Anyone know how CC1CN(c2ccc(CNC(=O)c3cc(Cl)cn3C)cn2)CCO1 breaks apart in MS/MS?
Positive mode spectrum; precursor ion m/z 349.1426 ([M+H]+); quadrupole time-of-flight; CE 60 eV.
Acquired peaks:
MAJOR, > 30 %: 142.0063 [C6H5ClNO+] / 176.0823 [C9H10N3O+] / 134.0843 [C8H10N2+] / 106.0658 / 133.0767 [C8H9N2+]. MODERATE, 5–30 %: 120.0815 / 107.0611 [C6H7N2+] / 114.0113 [C5H5ClN+] / 148.0909 / 174.0666 [C9H8N3O+] / 132.0696 / 78.0341 [C5H4N+] / 133.0404 [C7H5N2O+] / 147.0921 [C9H11N2+] / 92.0502 [C6H6N+].
